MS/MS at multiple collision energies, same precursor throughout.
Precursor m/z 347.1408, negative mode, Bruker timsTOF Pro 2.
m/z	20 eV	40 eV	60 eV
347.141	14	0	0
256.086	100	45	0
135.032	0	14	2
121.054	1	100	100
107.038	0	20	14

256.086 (C14H12N2O3-) rules the low-energy spectrum, and 121.054 (C7H7NO-) rules the high-energy one.
Q: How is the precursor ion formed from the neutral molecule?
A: [M-H]-
Q: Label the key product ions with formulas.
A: 256.086 C14H12N2O3-, 135.032 C7H5NO2-, 121.054 C7H7NO-, 107.038 C6H5NO-
Q: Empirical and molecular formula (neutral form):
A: C21H20N2O3
Q: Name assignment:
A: N-[4-(benzyloxy)-2-methylphenyl]-6-methyl-2-oxo-1,2-dihydropyridine-3-carboxamide
Q: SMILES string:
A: Cc1ccc(C(=O)Nc2ccc(OCc3ccccc3)cc2C)c(=O)[nH]1
